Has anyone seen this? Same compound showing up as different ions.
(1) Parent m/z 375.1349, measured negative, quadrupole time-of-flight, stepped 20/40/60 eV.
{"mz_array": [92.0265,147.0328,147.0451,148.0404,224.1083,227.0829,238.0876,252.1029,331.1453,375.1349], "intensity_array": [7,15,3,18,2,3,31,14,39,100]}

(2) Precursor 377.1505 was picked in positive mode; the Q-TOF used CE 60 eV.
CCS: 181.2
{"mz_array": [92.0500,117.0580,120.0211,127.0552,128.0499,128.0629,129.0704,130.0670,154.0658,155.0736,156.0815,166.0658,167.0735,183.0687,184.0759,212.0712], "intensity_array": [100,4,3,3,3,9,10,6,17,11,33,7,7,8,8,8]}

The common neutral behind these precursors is 376.1422 from 375.1349 as [M-H]-, 376.1432 from 377.1505 as [M+H]+.
FORMULA	C22H20N2O4
FRAGMENTS	from the [M+H]+ precursor, 212.0712 C13H10NO2+; 156.0815 C11H10N+; 155.0736 C11H9N+; 154.0658 C11H8N+; 92.0500 C6H6N+
SMILES	O=C(NC(Cc1ccccc1)C(=O)O)c1cccc(OCc2cccnc2)c1
